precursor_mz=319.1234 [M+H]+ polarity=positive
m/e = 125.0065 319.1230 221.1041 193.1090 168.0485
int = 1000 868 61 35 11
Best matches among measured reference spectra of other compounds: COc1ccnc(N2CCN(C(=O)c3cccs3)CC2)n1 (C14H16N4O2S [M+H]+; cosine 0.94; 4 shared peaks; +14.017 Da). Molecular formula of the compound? C15H18N4O2S. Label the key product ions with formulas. 221.1041 C10H13N4O2+; 193.1090 C9H13N4O+; 125.0065 C6H5OS+. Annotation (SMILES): N1(c2nccc(OC)n2)CCN(C(=O)c2ccc(C)s2)CC1. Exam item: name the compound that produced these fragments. 4-methoxy-2-[4-(5-methylthiophene-2-carbonyl)piperazin-1-yl]pyrimidine. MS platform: Bruker timsTOF Pro 2. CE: 20 eV. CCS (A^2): 167.1.
